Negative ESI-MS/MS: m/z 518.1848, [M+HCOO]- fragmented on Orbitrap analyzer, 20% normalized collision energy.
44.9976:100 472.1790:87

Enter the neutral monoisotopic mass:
473.1863
What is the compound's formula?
C26H24FN5O3
What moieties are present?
amide, benzene ring, piperidine, pyrazole, aryl fluoride
Annotated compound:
N-[(2H-1,3-BENZODIOXOL-5-YL)METHYL]-1-[2-(4-FLUOROPHENYL)PYRAZOLO[1,5-A]PYRAZIN-4-YL]PIPERIDINE-3-CARBOXAMIDE
Structure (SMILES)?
O=C(NCc1ccc2c(c1)OCO2)C1CCCN(c2nccn3nc(-c4ccc(F)cc4)cc23)C1
